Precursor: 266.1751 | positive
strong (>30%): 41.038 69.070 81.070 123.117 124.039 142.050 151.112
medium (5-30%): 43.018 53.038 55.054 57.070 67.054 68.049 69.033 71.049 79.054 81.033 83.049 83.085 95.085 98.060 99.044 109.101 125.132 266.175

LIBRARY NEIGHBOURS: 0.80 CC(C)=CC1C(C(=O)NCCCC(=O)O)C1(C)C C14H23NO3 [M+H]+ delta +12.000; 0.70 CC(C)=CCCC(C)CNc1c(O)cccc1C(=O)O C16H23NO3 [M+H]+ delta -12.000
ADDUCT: [M+H]+
FORMULA: C15H23NO3
DIAGNOSTIC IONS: 69.070 = prenyl cation, 57.070 = butyl cation
RDBE: 5
SMILES: CC(C)=CC1C(C(=O)NC2CC(C(=O)O)C2)C1(C)C
INSTRUMENT: Orbitrap ID-X
COLLISION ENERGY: stepped or merged NCE 20/30/60
